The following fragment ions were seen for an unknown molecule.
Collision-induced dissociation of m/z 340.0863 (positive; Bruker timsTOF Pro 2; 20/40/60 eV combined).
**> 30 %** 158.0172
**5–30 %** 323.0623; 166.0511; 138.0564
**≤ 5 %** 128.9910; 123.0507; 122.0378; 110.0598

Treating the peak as [M+H]+ leaves a neutral of 340.0863 - 1.0073 = 339.0790 Da.
Formula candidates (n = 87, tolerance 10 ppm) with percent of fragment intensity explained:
C10H12F3N5O5 -0.1 ppm, 100%
C15H15ClFN3O3 +1.3 ppm, 99%
C11H16F2N3O5P -1.6 ppm, 100%
C14H15FN3O4P +1.8 ppm, 100%
C10H12F3N5O5 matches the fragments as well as C15H15ClFN3O3; still, the formula is C15H15ClFN3O3 (+1.3 ppm, RDBE 9).
Consistent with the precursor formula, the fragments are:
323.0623 C15H13ClFN2O3+, loss of ammonia (H3N)
166.0511 C8H8NO3+, loss of C7H8ClFN2
158.0172 C7H6ClFN+, loss of C8H10N2O3
128.9910 C6H3ClF+, loss of C9H13N3O3
Annotation: NC(=O)C1(NC(=O)C2CC(=O)N(c3ccc(Cl)c(F)c3)C2)CC1, C15H15ClFN3O3
